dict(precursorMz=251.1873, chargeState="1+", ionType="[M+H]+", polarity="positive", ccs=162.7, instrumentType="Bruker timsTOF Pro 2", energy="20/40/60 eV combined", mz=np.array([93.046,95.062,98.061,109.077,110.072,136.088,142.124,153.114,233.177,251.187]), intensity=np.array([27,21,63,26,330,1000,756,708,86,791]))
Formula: C13H22N4O
Smiles: CCC(CC)C(=O)NCCNc1ccc(C)nn1
